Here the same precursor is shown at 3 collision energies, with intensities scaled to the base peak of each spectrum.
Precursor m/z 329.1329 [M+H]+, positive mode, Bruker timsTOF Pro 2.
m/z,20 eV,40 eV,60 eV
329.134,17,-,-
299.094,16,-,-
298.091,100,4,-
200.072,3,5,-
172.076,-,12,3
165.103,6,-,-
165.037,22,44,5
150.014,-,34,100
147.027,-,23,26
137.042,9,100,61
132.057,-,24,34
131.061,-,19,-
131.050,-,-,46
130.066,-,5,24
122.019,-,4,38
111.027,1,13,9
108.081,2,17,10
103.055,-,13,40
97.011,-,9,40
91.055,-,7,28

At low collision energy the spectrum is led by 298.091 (C17H16NO2S+); at high energy, 150.014 (C8H6OS+) takes over.
1. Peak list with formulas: 298.091 C17H16NO2S+; 172.076 C11H10NO+; 165.037 C9H9OS+; 150.014 C8H6OS+; 147.027 C9H7S+; 137.042 C8H9S+; 132.057 C9H8O+; 131.061 C8H7N2+
2. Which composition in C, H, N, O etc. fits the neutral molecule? C18H20N2O2S
3. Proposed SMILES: CNC(=O)c1cccc(NC(=O)C2CC2c2ccc(C)s2)c1C
